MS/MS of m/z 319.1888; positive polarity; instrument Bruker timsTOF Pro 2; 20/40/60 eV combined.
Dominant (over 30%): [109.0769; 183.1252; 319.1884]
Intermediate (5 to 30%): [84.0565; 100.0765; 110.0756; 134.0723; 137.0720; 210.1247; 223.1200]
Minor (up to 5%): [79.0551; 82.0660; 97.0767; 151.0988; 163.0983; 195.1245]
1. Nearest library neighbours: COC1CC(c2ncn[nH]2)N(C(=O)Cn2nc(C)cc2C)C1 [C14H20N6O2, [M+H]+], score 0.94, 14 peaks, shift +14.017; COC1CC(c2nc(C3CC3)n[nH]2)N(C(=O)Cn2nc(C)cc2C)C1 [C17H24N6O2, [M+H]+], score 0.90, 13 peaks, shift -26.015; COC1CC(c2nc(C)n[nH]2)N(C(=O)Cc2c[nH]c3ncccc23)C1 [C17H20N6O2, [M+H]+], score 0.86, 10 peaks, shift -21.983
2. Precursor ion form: [M+H]+
3. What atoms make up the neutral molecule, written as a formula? C15H22N6O2
4. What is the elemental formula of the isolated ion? C15H23N6O2+
5. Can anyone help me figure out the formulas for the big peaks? 223.1200 C10H15N4O2+, 183.1252 C8H15N4O+, 109.0769 C6H9N2+
6. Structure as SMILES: COC1CC(c2nc(C)n[nH]2)N(C(=O)Cn2nc(C)cc2C)C1
